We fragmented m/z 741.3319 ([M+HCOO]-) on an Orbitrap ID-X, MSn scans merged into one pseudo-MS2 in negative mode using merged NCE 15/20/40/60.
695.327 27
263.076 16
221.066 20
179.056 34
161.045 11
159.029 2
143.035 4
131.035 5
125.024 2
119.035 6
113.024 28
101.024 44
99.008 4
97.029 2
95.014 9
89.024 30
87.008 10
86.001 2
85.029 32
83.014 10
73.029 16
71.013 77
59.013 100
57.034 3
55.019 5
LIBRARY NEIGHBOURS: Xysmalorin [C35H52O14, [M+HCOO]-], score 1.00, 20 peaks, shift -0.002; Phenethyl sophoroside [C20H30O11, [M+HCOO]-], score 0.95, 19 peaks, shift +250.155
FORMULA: C35H52O14
FRAGMENTS: 695.327 C35H51O14-, 179.056 C6H11O6-, 113.024 C5H5O3-, 101.024 C4H5O3-, 89.024 C3H5O3-, 85.029 C4H5O2-, 71.013 C3H3O2-, 59.013 C2H3O2-
NEUTRAL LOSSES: CH2O2 (formic acid from the adduct) to 695.327
CLASS: Steroidal glycosides
GROUPS: lactone, alcohol, glycoside, steroid-type tetracycle
SMILES: C1(O)C(O)C(CO)OC(OC2C(O)C(CO)OC(OC3CCC4(C)C(=CCC5C4CCC4(C)C(=C6COC(=O)C6)CCC54O)C3)C2O)C1O
